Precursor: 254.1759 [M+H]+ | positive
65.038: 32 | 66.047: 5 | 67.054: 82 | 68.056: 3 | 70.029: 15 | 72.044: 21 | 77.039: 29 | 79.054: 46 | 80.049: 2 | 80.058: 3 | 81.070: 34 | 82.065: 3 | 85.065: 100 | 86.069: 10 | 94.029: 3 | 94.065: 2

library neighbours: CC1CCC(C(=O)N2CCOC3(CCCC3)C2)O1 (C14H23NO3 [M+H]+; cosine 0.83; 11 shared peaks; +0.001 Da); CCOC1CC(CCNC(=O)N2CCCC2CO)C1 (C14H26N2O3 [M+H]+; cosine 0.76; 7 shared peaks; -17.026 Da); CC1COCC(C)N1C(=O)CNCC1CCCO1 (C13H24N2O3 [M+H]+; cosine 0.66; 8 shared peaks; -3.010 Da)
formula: C14H23NO3
fragments: 85.065 C5H9O+; 81.070 C6H9+; 79.054 C6H7+; 77.039 C6H5+; 72.044 C3H6NO+; 70.029 C3H4NO+; 67.054 C5H7+; 65.038 C5H5+
rdbe: 4
smiles: O=C(C1CCCCO1)N1CCOCC1C1CCC1
instrument: Bruker timsTOF Pro 2
collision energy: 60 eV
ccs: 155.9
